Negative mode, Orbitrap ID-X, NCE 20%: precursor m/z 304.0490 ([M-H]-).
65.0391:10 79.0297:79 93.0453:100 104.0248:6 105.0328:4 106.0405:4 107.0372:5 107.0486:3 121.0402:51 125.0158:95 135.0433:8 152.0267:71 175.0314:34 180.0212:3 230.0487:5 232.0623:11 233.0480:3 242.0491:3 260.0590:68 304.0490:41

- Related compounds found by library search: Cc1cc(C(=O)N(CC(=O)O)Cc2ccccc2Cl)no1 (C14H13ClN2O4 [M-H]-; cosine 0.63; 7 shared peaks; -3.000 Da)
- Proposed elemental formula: C14H12ClN3O3
- Determine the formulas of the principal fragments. 260.0590 C13H11ClN3O-; 230.0487 C12H9ClN3-; 152.0267 C8H7ClN-; 135.0433 C6H5N3O-; 125.0158 C7H6Cl-; 121.0402 C6H5N2O-; 104.0248 C5H2N3-; 79.0297 C4H3N2-
- Neutral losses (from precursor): CO2 (carbon dioxide) to 260.0590
- Functional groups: carboxylic acid; amide; benzene ring; aryl chloride
- Inferred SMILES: O=C(O)CN(Cc1ccc(Cl)cc1)C(=O)c1ccnnc1
